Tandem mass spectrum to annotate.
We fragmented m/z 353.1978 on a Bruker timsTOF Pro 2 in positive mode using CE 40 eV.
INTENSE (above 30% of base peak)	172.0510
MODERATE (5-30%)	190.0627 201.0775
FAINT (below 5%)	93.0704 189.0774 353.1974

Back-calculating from [M+H]+, 353.1978 - 1.0073 yields a neutral mass of 352.1905 Da.
Of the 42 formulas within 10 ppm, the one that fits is C20H24N4O2 (+1.7 ppm, RDBE 11).
Product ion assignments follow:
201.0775 C10H9N4O+, loss of C10H16O
190.0627 C9H8N3O2+, loss of C11H17N
189.0774 C9H9N4O+, loss of C11H16O
172.0510 C9H6N3O+, loss of C11H19NO
Which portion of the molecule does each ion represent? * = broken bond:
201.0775 *CN(*)C(=O)c1ncn(-c2ccccc2)n1
189.0774 *N(*)C(=O)c1ncn(-c2ccccc2)n1
172.0510 *C(=O)c1ncn(-c2ccccc2)n1
Result: rac-(3aR,6aR)-1-(1-phenyl-1H-1,2,4-triazole-3-carbonyl)-hexahydro-1H-spiro[cyclopenta[b]pyrrole-3,4'-oxane] | C20H24N4O2 | C1CCC2C1C1(CCOCC1)CN2C(=O)c1ncn(-c2ccccc2)n1
Stereo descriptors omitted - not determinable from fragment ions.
